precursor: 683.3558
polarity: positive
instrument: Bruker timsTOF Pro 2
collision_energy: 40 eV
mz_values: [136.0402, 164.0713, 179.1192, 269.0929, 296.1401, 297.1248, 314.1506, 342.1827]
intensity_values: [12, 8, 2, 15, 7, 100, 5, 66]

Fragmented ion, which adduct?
[2M+H]+
Formula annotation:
C19H23N3O3
Main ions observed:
342.1827 C19H24N3O3+, 297.1248 C17H17N2O3+, 269.0929 C15H13N2O3+, 164.0713 C9H10NO2+, 136.0402 C7H6NO2+
Rings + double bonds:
10
Functional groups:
amide, benzene ring, pyridine
Assigned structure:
CCNC(=O)c1ccc(C)c(NC(=O)c2ccc(C)nc2OCC)c1
Putative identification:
2-ethoxy-N-[5-(ethylcarbamoyl)-2-methylphenyl]-6-methylpyridine-3-carboxamide
